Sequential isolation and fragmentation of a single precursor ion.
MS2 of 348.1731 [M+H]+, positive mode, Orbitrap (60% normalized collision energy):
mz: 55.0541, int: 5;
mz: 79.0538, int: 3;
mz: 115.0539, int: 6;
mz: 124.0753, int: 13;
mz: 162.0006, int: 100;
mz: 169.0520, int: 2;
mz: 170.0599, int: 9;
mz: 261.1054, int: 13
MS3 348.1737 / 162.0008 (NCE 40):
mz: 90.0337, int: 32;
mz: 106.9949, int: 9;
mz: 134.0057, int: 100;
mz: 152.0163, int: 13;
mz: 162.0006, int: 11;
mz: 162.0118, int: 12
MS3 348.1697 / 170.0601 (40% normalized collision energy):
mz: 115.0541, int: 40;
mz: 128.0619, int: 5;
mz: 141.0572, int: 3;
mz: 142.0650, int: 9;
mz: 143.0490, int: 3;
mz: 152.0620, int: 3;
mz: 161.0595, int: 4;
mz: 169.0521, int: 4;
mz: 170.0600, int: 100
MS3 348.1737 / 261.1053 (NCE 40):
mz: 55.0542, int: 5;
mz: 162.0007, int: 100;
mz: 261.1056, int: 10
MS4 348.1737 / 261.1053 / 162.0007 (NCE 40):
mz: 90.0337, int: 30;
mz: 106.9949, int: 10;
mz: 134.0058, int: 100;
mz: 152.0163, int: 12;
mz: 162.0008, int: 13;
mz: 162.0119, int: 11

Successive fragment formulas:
C18H26N3O2S+, minus C10H22N2O gives C8H4NOS+
C18H26N3O2S+, minus C7H18N2OS gives C11H8NO+
C18H26N3O2S+, minus C4H9NO gives C14H17N2OS+, minus C6H13N gives C8H4NOS+
formula	C18H25N3O2S
smiles	CC(C)C(=O)NC(=S)Nc1ccc(C(=O)N2CCCCCC2)cc1
